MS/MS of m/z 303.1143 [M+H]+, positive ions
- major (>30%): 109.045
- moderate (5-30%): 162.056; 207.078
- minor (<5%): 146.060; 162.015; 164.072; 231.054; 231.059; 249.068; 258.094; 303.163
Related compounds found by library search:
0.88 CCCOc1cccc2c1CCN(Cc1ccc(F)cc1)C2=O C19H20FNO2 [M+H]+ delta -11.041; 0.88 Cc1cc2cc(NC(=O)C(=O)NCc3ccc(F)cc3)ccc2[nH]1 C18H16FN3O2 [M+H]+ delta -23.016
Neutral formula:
C16H15FN2O3
Fragmentation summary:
207.078 C10H11N2O3+, 109.045 C7H6F+
Groups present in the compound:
amide, methoxy, benzene ring, aryl fluoride
Write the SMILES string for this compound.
COc1ccc(NC(=O)C(=O)NCc2ccc(F)cc2)cc1
Any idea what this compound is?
N'-[(4-fluorophenyl)methyl]-N-(4-methoxyphenyl)ethanediamide
Which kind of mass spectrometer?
Bruker timsTOF Pro 2
Energy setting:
20 eV
CCS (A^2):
165.6
